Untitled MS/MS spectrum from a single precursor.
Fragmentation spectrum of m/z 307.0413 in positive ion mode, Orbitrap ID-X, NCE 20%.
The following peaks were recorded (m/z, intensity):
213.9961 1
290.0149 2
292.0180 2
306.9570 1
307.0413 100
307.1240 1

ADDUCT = [M+H]+
NEUTRAL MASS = 306.0342
PRECURSOR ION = C13H12ClN4OS+
FORMULA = C13H11ClN4OS
RDBE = 10
GROUPS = methoxy; benzene ring; thiazole; pyrimidine; aryl chloride
SMILES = COc1ccc(Cl)c2sc(NCc3ncccn3)nc12
